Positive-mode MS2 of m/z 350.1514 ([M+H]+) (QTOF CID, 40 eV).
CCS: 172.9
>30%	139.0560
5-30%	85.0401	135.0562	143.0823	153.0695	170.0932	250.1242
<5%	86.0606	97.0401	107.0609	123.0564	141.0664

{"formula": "C17H20FN3O4", "smiles": "COc1ccc(CCC(=O)NC2COCC2Oc2cn[nH]c2)cc1F"}
